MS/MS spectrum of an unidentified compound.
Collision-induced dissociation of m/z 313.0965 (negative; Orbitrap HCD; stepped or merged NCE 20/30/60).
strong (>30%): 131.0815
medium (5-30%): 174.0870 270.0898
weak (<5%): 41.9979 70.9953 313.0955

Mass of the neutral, [M-H]- basis: 313.0965 + 1.0073 = 314.1038 Da
The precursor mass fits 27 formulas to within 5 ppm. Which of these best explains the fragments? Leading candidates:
C9H16F2N4O6 0.0 ppm, 87%
C11H21F2N2O2PS +2.7 ppm, 88%
C12H18N4O4S -3.5 ppm, 100%
C12H15FN4O5 +3.6 ppm, 87%
C10H17F3N4O2S +4.3 ppm, 88%
Formula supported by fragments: C12H18N4O4S, -3.5 ppm, RDBE 6.
Given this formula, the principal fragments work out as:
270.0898 C11H16N3O3S-, loss of isocyanic acid (CHNO)
174.0870 C6H12N3O3-, loss of C6H5NOS
131.0815 C5H11N2O2-, loss of C7H6N2O2S
41.9979 CNO-, loss of C11H17N3O3S; cyanate
Which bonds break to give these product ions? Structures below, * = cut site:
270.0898 *NCCCC(NC(=O)Cc1csc(C)n1)C(=O)O
174.0870 *NC(CCCNC(N)=O)C(=O)O
131.0815 *NCCCC(N*)C(=O)O
The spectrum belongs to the C12H18N4O4S compound C(N)(=O)NCCCC(NC(=O)Cc1csc(C)n1)C(=O)O.
